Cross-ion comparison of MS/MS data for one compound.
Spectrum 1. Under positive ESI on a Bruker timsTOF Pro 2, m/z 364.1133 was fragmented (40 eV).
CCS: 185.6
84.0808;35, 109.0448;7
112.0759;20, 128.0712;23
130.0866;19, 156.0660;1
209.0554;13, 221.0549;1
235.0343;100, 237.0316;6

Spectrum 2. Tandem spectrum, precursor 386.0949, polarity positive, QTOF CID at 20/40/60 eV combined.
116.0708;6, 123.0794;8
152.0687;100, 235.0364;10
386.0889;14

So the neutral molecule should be 363.1060 from 364.1133 as [M+H]+; 363.1057 from 386.0949 as [M+Na]+.
1. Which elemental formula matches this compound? C17H18FN3O3S
2. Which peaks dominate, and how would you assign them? from the [M+H]+ precursor, 235.0343 C11H8FN2OS+; 130.0866 C6H12NO2+; 128.0712 C6H10NO2+; 112.0759 C6H10NO+; 84.0808 C5H10N+
3. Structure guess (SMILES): O=C(O)C1CCCN(C(=O)Nc2ncc(Cc3ccc(F)cc3)s2)C1
4. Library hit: (3R)-1-({5-[(4-fluorophenyl)methyl]-1,3-thiazol-2-yl}carbamoyl)piperidine-3-carboxylic acid
